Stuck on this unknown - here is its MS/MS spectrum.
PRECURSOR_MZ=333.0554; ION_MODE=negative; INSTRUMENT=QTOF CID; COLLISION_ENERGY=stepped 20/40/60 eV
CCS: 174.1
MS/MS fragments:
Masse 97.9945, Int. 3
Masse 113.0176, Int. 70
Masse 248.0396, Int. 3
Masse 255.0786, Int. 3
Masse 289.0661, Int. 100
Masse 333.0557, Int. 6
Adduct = [M-H]-
Neutral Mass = 334.0623
Precursor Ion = C15H13N2O5S-
Fragments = 289.0661 C14H13N2O3S-, 113.0176 C4H5N2S-
Neutral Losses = CO2 (carbon dioxide) to 289.0661
Formula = C15H14N2O5S
Rdbe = 10
Groups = carboxylic acid; amide; benzene ring; thiazole
Smiles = O=C(Cc1ccc2c(c1)OCCO2)NCc1nc(C(=O)O)cs1
